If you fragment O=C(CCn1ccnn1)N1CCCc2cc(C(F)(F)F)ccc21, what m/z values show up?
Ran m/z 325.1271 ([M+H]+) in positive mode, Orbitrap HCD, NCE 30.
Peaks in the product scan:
**big peaks [30-100%]** 256.0942 [C13H13F3NO+]
**mid-size peaks [5-30%]** 200.0678 [C10H9F3N+],228.0631 [C11H9F3NO+]
**small peaks [0-5%]** 124.0501 [C5H6N3O+],182.0775 [C10H10F2N+],200.0316 [C9H5F3NO+],236.0882 [C13H12F2NO+]
